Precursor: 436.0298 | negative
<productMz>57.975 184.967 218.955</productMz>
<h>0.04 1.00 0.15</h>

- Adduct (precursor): [M-H]-
- So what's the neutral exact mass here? 437.0368
- what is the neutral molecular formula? C19H17Cl2N3O3S
- Assigned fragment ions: 218.955 C7H5Cl2N2S-; 57.975 CNS-
- SMILES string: CCOc1ccc(NC(=O)C2CC(=O)N=C(Nc3ccc(Cl)c(Cl)c3)S2)cc1
- MS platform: Orbitrap ID-X
- Energy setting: 30% (normalized)
